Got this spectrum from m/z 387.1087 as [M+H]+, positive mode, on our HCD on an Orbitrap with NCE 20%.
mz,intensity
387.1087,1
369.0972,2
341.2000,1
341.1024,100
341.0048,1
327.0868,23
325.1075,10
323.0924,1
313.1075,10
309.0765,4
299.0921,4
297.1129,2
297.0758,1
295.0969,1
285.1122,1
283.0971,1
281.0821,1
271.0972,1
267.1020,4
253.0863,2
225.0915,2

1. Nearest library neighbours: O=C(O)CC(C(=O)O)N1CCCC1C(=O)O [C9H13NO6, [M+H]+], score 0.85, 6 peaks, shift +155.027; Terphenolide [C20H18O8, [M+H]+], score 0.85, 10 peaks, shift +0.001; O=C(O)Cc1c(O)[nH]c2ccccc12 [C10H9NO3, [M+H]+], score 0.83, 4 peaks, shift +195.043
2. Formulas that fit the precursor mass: C13H24ClFN4O2S2 (+0.3 ppm), C20H18O8 (+3.3 ppm), C14H19FN6O2S2 (+5.0 ppm); 87 CHNOPSFCl formulas within 5 ppm
3. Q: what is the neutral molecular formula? C20H18O8
4. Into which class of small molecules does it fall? Benzenoids > Benzene and substituted derivatives > Biphenyls and derivatives
5. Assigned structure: COc1c(C2=CC(=O)CC(OC)C(=O)O2)cc(O)c(-c2ccc(O)cc2)c1O
